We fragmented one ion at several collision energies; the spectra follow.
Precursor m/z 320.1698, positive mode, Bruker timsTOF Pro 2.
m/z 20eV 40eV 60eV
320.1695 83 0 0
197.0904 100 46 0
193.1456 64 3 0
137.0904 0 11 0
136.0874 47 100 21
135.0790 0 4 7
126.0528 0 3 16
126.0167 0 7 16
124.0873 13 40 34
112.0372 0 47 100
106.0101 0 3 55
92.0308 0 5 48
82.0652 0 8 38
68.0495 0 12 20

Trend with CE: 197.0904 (C7H12F3N2O+) dominant early, 112.0372 (C3H5F3N+) dominant late.
{"adduct": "[M+H]+", "formula": "C13H20F3N5O", "smiles": "c1(C2CC2)nnc(CN(C)C(C)C(=O)NCC(F)(F)F)n1C", "name": "2-{[(5-cyclopropyl-4-methyl-4H-1,2,4-triazol-3-yl)methyl](methyl)amino}-N-(2,2,2-trifluoroethyl)propanamide"}
